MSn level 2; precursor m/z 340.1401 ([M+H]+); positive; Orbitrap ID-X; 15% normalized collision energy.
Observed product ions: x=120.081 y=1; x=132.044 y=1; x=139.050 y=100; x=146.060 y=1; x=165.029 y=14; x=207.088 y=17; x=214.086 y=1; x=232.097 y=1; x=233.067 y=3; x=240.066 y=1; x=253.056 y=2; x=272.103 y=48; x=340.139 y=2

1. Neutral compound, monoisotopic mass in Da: 339.1331
2. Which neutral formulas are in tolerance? C17H25NO2S2 (+0.4 ppm), C9H18F5N5O3 (-0.5 ppm), C17H17N5O3 (-0.9 ppm), C16H21NO7 (+3.0 ppm), C10H23ClN7O2P (-3.3 ppm); 24 CHNOPSFCl formulas within 5 ppm
3. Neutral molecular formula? C17H17N5O3
4. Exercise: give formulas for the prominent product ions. 272.103 C14H14N3O3+; 207.088 C9H11N4O2+; 165.029 C7H5N2O3+; 139.050 C6H7N2O2+
5. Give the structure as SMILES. Cc1ccc(NC(=O)NNC(=O)c2ccc(Cn3cccn3)o2)cc1
